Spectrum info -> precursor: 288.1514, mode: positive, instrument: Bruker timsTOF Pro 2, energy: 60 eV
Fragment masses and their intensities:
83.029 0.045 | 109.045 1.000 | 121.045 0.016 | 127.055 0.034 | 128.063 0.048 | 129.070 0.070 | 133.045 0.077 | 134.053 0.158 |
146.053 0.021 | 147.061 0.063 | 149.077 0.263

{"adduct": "[M+H]+", "precursor_ion": "C16H19FN3O+", "fragments": "149.077 C10H10F+, 147.061 C10H8F+, 134.053 C9H7F+, 133.045 C9H6F+, 129.070 C10H9+, 127.055 C10H7+, 109.045 C7H6F+", "formula": "C16H18FN3O", "smiles": "O=C(CCn1cccn1)NC1CCCc2cc(F)ccc21"}
